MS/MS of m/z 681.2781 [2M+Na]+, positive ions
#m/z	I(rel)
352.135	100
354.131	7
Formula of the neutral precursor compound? C16H24FNO3S. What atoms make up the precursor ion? C32H48F2N2NaO6S2+. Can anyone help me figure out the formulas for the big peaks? 352.135 C16H24FNNaO3S+. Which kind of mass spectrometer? Bruker timsTOF Pro 2. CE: 20 eV. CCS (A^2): 256.4.
